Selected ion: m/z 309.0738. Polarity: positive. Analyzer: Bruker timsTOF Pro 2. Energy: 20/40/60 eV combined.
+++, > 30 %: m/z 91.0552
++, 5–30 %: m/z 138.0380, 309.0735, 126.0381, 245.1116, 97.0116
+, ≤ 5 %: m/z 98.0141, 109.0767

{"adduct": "[M+H]+", "formula": "C14H16N2O2S2", "smiles": "O=S(=O)(Cc1ccccc1)NCc1nc(C2CC2)cs1"}
